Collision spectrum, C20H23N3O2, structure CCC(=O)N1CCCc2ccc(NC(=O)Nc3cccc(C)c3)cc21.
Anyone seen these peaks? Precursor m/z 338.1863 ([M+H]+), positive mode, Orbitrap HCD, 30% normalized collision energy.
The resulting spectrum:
108.0806 100 C7H10N+
231.1127 94 C13H15N2O2+
175.0865 14 C10H11N2O+
